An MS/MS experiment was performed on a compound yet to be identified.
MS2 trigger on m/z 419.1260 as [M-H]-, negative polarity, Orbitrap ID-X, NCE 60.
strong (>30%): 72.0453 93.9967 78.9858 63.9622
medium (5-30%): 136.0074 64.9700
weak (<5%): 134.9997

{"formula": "C18H23F3N2O4S", "smiles": "CNC(=O)CS(=O)(=O)C1CCN(C(=O)CCc2ccc(C(F)(F)F)cc2)CC1"}
